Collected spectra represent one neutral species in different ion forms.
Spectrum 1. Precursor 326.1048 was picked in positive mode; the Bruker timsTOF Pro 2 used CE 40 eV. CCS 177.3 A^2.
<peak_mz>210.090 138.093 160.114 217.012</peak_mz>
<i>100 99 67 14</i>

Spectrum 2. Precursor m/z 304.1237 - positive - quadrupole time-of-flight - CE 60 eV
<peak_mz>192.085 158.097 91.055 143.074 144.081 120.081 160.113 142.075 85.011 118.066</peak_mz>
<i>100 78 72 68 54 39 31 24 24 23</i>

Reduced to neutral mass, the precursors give 303.1156 from 326.1048 as [M+Na]+; 303.1164 from 304.1237 as [M+H]+.
formula: C14H17N5OS
fragments: from the [M+Na]+ precursor, 210.090 C12H13NNaO+
smiles: Cc1ccc(N2CCCC(Sc3nnnn3C)C2=O)cc1
name: 3-[(1-methyl-1H-1,2,3,4-tetrazol-5-yl)sulfanyl]-1-(4-methylphenyl)piperidin-2-one
